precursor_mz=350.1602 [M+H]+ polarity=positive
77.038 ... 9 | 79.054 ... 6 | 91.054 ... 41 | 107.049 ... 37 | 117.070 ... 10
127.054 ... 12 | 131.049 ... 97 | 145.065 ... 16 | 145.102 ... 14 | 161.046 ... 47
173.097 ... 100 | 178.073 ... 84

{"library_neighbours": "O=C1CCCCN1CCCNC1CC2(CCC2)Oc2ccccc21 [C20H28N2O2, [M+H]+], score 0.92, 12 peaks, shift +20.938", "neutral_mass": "349.1539", "candidate_formulas": "C19H19N5O2 (-2.7 ppm), C8H22ClF2N9O2 (-6.8 ppm), C18H24ClN3O2 (-8.0 ppm); 54 CHNOPSFCl formulas within 10 ppm", "formula": "C19H19N5O2", "precursor_ion": "C19H20N5O2+", "fragments": "178.073 C7H8N5O+, 173.097 C12H13O+, 161.046 C7H5N4O+, 145.102 C11H13+, 145.065 C10H9O+, 131.049 C9H7O+, 107.049 C7H7O+, 91.054 C7H7+", "diagnostic_ions": "91.054 = benzyl/tropylium, 77.038 = phenyl", "smiles": "C12(CCC1)CC(NC(=O)c1nc3nccc(C)n3n1)c1ccccc1O2", "instrument": "Bruker timsTOF Pro 2", "collision_energy": "20/40/60 eV combined", "ccs": "190.0"}
